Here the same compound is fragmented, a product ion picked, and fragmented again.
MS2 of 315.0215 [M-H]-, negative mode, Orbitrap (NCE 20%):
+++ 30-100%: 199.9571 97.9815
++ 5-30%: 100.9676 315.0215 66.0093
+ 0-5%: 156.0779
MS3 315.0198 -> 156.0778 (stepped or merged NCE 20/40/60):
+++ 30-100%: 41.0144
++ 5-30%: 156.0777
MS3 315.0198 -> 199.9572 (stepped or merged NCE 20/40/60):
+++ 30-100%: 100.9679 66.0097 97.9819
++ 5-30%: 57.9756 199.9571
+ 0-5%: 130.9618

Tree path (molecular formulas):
C8H10F3N4O2S2- -(C5H9NO2)-> C3HF3N3S2-
Best-fit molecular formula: C8H11F3N4O2S2
Candidate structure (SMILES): c1(NC(=O)NCC(C)CO)nnc(SC(F)(F)F)s1
